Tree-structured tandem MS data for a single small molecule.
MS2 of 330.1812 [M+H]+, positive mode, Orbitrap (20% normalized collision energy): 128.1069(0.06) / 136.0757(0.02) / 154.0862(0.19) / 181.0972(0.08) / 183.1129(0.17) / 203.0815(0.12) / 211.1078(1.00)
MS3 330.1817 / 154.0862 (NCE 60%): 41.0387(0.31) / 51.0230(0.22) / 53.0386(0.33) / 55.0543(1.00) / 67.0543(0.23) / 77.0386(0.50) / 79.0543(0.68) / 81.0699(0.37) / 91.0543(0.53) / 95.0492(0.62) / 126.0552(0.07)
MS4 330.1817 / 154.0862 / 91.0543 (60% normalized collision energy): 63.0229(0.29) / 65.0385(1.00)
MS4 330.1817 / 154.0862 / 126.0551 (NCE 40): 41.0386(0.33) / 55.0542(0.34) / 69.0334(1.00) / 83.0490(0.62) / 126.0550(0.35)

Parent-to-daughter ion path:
C18H24N3O3+, minus C10H12N2O gives C8H12NO2+, minus CH5NO2 gives C7H7+
C18H24N3O3+, minus C10H12N2O gives C8H12NO2+, minus C2H4 gives C6H8NO2+
FORMULA: C18H23N3O3
SMILES: O=C(NCC(=O)N1CCc2ccccc21)N1CCC2(CCO2)CC1
